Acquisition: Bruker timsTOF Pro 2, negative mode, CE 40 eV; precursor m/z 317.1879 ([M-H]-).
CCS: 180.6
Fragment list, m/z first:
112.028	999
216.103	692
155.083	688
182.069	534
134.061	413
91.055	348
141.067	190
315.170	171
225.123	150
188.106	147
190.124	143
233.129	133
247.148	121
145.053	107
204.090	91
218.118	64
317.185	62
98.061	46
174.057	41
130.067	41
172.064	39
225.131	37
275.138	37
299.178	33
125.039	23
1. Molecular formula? C18H26N2O3
2. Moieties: amide, alcohol, benzene ring
3. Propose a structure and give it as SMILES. Cc1ccccc1C(=O)NC(C(=O)NCC(O)C1CC1)C(C)C
